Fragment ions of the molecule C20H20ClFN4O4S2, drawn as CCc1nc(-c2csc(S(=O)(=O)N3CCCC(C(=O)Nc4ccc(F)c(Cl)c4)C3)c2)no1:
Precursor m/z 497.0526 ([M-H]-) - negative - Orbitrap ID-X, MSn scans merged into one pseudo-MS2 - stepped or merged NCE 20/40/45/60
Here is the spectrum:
41.0144 153
97.0407 999
121.9943 202
123.0022 322
144.0017 161
179.0278 403
270.0375 217
284.0163 123
